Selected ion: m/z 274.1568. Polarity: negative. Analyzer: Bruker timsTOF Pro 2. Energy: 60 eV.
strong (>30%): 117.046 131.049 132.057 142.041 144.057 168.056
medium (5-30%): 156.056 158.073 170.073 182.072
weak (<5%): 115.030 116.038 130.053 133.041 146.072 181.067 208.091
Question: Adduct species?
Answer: [M-H]-
Question: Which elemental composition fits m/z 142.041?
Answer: C8H4N3-
Question: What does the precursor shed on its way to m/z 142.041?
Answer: C7H16O2
Question: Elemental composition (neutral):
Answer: C15H21N3O2
Question: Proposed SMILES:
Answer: CC1(C)CN(c2nc3ccccc3[nH]2)CC(COC)O1
Question: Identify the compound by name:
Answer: 2-[6-(methoxymethyl)-2,2-dimethylmorpholin-4-yl]-1H-1,3-benzodiazole
